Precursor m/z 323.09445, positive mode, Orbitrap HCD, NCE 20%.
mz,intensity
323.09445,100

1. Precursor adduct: [M+H-H2O]+
2. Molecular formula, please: C19H17ClN2O2
